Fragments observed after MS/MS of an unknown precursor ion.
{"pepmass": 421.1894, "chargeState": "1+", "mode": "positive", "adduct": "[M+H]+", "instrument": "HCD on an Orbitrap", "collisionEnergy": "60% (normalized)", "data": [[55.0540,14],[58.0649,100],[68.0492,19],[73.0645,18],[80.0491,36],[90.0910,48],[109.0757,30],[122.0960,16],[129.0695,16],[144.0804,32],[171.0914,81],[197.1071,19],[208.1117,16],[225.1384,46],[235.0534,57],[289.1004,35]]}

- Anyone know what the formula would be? C20H28N4O4S
- What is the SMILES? COCCCNC(=O)NC1CCN(C2=NS(=O)(=O)C(c3ccccc3)=C2C)CC1
- Compound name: 1-(3-METHOXYPROPYL)-3-[1-(4-METHYL-1,1-DIOXIDO-5-PHENYL-3-ISOTHIAZOLYL)-4-PIPERIDINYL]UREA
